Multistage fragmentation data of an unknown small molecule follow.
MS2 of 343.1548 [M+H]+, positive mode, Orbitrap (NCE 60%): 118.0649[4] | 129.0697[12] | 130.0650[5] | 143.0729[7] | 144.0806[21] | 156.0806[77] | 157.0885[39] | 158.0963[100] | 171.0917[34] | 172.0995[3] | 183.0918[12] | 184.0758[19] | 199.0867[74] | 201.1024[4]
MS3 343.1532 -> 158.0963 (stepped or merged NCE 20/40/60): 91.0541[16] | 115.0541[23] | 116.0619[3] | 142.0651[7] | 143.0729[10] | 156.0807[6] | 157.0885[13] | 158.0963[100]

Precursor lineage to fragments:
C21H19N4O+ -(C10H7N3O)-> C11H12N+
Candidate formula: C21H18N4O
Propose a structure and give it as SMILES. Cc1ccc2nc(C)c(C(=O)NN=Cc3c[nH]c4ccccc34)cc2c1
